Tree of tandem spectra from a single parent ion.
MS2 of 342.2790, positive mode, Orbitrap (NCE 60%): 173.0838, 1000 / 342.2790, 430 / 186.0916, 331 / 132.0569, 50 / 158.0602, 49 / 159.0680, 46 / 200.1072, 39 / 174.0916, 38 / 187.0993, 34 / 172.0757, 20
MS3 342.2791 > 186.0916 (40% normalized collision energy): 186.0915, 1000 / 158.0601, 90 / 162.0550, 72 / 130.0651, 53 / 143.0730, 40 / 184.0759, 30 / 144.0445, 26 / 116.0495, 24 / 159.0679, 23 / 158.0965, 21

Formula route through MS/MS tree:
C23H36NO+ -(C11H24)-> C12H12NO+
- Which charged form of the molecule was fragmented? [M+H]+
- Formula: C23H35NO
- Translate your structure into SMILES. CCCCCCCCCCCCCc1cc(=O)c2ccccc2n1C
- Known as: Dihydroevocarpine
- Genus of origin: Tetradium
